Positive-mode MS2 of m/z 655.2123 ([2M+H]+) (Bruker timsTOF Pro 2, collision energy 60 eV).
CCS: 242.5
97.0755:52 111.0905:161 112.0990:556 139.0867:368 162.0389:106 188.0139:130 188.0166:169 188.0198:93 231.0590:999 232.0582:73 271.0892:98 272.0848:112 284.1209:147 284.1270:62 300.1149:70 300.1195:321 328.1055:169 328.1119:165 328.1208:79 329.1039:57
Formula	C17H17N3O2S
Fragments	231.0590 C12H11N2OS+, 188.0166 C10H6NOS+, 162.0389 C9H8NS+, 139.0867 C7H11N2O+, 112.0990 C6H12N2+, 111.0905 C6H11N2+, 97.0755 C5H9N2+
Smiles	O=C(c1nc(-c2ccccc2)cs1)N1CCN(C2CC2)C(=O)C1
